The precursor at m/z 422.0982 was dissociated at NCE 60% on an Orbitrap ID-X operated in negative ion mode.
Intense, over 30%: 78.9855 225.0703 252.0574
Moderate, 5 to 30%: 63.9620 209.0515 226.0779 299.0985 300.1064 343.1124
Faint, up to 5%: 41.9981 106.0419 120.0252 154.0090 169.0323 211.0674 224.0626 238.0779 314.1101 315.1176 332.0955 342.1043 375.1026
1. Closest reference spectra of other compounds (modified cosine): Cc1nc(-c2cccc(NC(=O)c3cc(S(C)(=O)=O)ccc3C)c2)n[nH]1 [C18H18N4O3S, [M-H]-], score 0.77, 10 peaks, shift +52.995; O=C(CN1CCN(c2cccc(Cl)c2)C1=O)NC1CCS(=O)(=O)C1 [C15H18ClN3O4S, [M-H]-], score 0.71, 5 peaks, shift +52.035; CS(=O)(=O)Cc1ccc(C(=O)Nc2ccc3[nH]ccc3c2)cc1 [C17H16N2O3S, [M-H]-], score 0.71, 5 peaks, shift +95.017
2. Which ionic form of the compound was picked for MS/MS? [M-H]-
3. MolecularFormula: C22H18FN3O3S
4. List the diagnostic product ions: 41.9981 = cyanate
5. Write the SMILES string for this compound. Cc1ccc(S(C)(=O)=O)cc1C(=O)Nc1ccc(-c2nc3c(F)cccc3[nH]2)cc1
